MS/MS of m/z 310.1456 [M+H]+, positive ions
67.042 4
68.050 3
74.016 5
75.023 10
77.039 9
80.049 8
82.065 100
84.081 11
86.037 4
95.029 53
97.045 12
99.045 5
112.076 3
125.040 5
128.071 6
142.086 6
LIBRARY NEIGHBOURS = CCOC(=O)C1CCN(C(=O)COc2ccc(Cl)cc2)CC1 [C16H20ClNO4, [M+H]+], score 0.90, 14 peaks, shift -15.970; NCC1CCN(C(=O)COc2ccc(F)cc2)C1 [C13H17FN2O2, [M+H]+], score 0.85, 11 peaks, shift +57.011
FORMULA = C16H20FNO4
DIAGNOSTIC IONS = 84.081 = tetrahydropyridinium (piperidine type), 77.039 = phenyl
GROUPS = ester, amide, benzene ring, piperidine, aryl fluoride
SMILES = CCOC(=O)C1CCN(C(=O)COc2ccc(F)cc2)CC1
INSTRUMENT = Bruker timsTOF Pro 2
COLLISION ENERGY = 60 eV
CCS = 175.3
